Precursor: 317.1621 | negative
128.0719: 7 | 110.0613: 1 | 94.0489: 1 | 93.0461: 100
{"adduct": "[M-H]-", "candidate_formulas": "C16H22N4O3 (+0.6 ppm), C12H26F3N2O2P (+3.1 ppm), C9H19FN10O2 (+5.4 ppm); 23 CHNOPSFCl formulas within 10 ppm", "formula": "C16H22N4O3", "fragments": "128.0719 C6H10NO2-, 93.0461 C5H5N2-", "rdbe": "8", "smiles": "C(=O)(C1CCCN(C(=O)Nc2ccncc2)C1)N1CCOCC1", "name": "3-(morpholine-4-carbonyl)-N-(pyridin-4-yl)piperidine-1-carboxamide", "instrument": "Bruker timsTOF Pro 2", "collision_energy": "40 eV", "ccs": "175.6"}
